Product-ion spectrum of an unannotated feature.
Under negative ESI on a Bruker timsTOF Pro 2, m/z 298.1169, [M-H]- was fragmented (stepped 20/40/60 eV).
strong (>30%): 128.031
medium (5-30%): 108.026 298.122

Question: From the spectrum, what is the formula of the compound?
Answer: C17H15F2N3
Question: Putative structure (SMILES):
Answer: Cc1cccc(-c2[nH]ncc2CNc2ccc(F)cc2F)c1
